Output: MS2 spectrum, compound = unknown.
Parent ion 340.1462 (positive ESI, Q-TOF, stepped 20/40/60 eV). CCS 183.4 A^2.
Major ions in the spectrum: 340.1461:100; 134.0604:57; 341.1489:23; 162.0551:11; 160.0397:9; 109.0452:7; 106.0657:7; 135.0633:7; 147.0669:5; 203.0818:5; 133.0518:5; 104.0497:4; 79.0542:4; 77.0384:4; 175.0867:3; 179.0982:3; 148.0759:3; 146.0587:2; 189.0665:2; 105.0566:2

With [M+H]+ as the ion type, we get M = 340.1462 - 1.0073 = 339.1389.
Taking C19H18FN3O2 from the 50 candidates at 10 ppm (+1.8 ppm error, RDBE 12).
Annotated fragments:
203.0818 C11H11N2O2+, loss of C8H8FN
162.0551 C9H8NO2+, loss of C10H11FN2
160.0397 C9H6NO2+, loss of C10H13FN2
147.0669 C9H9NO+, loss of C10H10FN2O
134.0604 C8H8NO+, loss of C11H11FN2O
133.0518 C8H7NO+, loss of C11H12FN2O
109.0452 C7H6F+, loss of C12H13N3O2; fluorobenzyl
106.0657 C7H8N+, loss of C12H11FN2O2
104.0497 C7H6N+, loss of C12H13FN2O2
Substructure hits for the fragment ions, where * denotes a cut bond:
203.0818 *CCN(*)C(=O)c1cc2nc(C)ccc2o1
162.0551 *C(=O)c1cc2nc(C)ccc2o1
160.0397 *C(=O)c1cc2nc(C)ccc2o1
134.0604 *c1cc2nc(C)ccc2o1
Structure: c1c(C(=O)N2CCNCC2c2cccc(F)c2)oc2ccc(C)nc12 (C19H18FN3O2).
